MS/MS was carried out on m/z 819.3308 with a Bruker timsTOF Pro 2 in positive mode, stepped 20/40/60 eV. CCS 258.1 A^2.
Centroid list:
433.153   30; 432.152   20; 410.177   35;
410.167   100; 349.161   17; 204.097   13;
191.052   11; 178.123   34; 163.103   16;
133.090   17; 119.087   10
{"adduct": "[2M+H]+", "formula": "C20H22F3N3O3", "fragments": "178.123 C11H16NO+", "smiles": "CC1(c2ccccc2)CN(C(=O)NCc2cccnc2OCC(F)(F)F)CCO1"}
